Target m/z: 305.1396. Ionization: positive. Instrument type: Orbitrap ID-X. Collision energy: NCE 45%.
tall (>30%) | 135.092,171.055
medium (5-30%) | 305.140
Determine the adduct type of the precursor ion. [M+H]+. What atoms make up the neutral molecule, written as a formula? C18H16N4O. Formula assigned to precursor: C18H17N4O+. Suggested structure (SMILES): O=C(Nc1cccc2ncccc12)c1ncnc2c1CCCC2.
